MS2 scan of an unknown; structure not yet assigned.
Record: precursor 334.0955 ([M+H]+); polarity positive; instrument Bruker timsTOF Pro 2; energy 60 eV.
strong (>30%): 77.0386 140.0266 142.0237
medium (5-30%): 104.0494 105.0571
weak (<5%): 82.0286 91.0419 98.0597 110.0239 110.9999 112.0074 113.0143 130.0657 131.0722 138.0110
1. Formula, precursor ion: C16H17ClN3O3+
2. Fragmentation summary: 140.0266 C7H7ClN+, 104.0494 C7H6N+, 77.0386 C6H5+
3. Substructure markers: 77.0386 = phenyl
4. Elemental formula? C16H16ClN3O3
5. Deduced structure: Cc1cc(C(=O)N(C)C2CCN(c3ccccc3Cl)C2=O)on1
